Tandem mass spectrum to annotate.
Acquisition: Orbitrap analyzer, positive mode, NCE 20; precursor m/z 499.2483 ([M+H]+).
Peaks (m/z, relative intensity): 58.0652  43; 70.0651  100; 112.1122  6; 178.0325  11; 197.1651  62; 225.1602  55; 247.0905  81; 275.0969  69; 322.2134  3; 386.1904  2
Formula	C25H34N6O3S
Smiles	CNC(C)C(=O)NC(C(=O)N1CCCC1C(=O)Nc1snnc1-c1ccccc1)C1CCCCC1
